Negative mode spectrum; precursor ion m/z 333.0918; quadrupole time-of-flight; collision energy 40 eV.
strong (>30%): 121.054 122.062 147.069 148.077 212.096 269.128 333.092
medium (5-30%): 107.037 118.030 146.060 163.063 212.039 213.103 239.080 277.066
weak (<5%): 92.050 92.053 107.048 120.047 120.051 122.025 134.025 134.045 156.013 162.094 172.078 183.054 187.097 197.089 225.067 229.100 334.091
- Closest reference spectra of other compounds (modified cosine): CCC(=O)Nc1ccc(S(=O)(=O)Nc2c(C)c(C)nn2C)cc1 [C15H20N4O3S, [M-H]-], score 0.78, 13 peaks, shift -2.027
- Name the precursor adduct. [M-H]-
- Candidate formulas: C16H18N2O4S (+1.0 ppm), C11H13F3N6O3 (-3.1 ppm), C13H22N2O4S2 (-9.0 ppm), C13H19ClF4O3 (+9.6 ppm); 85 CHNOPSFCl formulas within 10 ppm
- Write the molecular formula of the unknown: C16H18N2O4S
- What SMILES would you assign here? CCC(=O)Nc1ccc(S(=O)(=O)Nc2ccc(C)c(O)c2)cc1
